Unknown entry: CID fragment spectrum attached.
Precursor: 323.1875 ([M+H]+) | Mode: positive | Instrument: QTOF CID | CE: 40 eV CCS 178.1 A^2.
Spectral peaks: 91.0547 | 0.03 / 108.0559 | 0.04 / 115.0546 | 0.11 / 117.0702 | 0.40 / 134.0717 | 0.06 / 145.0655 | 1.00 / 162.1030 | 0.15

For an [M+H]+ ion, the uncharged species has mass 323.1875 - 1.0073 = 322.1802 Da.
Accurate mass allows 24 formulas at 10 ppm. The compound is C19H22N4O (+2.7 ppm, 11 rings plus double bonds).
Fragment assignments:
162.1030 C9H12N3+, loss of C10H11NO
145.0655 C10H9O+, loss of C9H14N4
134.0717 C7H8N3+, loss of C12H15NO
117.0702 C9H9+, loss of C10H14N4O
115.0546 C9H7+, loss of C10H16N4O
For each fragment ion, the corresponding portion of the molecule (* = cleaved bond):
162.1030 *C1CCCN(c2ncccn2)C1
145.0655 *C(=O)c1cccc2c1CCC2
117.0702 *c1cccc2c1CCC2
115.0546 *c1cccc2c1CCC2
Best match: O=C(NC1CCCN(c2ncccn2)C1)c1cccc2c1CCC2 [C19H22N4O]
